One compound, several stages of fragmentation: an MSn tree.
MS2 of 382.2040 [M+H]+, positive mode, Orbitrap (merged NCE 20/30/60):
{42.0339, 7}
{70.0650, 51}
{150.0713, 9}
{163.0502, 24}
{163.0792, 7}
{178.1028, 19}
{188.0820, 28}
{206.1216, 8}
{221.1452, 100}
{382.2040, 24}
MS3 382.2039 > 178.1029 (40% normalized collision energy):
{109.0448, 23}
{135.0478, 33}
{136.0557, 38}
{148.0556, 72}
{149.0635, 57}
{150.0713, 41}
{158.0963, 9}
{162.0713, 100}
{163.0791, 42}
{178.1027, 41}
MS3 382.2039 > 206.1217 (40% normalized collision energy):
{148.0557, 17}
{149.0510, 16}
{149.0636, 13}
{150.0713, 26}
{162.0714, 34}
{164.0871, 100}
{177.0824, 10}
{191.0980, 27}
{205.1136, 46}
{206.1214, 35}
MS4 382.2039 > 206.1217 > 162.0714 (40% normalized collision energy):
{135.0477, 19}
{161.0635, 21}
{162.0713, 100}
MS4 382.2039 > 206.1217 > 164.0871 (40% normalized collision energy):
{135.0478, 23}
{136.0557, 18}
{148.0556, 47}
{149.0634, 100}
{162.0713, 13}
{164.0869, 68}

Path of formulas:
C21H25FN5O+ -(C10H12N4O)-> C11H13FN+
C21H25FN5O+ -(C9H10N3O)-> C12H15FN2+ -(C2H6N)-> C10H9FN+
C21H25FN5O+ -(C9H10N3O)-> C12H15FN2+ -(C2H4N)-> C10H11FN+
formula	C21H24FN5O
smiles	CC(NC(=O)c1cn2ccccc2n1)c1cc(F)ccc1N1CCN(C)CC1
